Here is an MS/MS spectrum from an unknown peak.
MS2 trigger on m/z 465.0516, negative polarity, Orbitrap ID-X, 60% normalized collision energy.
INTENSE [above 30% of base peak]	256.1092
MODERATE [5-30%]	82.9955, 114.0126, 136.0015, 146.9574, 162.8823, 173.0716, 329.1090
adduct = [M+Cl]-
neutral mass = 430.0821
formula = C21H19FN2O3S2
rdbe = 13
smiles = O=S(=O)(c1cccs1)N1CCCc2ccc(NC(=O)Cc3ccc(F)cc3)cc21
